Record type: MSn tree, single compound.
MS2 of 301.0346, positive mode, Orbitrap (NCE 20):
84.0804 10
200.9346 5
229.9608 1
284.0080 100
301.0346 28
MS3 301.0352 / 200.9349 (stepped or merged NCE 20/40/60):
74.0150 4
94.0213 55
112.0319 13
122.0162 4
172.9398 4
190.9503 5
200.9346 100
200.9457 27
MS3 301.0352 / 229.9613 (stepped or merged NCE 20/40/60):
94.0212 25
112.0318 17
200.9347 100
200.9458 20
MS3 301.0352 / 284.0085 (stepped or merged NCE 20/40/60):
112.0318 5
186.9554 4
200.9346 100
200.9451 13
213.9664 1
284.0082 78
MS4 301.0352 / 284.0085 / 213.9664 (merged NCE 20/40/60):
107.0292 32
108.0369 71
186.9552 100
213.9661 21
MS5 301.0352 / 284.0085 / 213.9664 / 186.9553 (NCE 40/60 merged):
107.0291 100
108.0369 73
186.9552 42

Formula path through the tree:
C12H15BrFN2O+, minus C5H12N2 gives C7H3BrFO+
C12H15BrFN2O+, minus C4H9N gives C8H6BrFNO+
C12H15BrFN2O+, minus H3N gives C12H12BrFNO+, minus C4H6O gives C8H6BrFN+, minus CHN gives C7H5BrF+
ADDUCT: [M+H]+
FORMULA: C12H14BrFN2O
SMILES: C(=O)(c1ccc(Br)cc1F)N1CCCC1CN
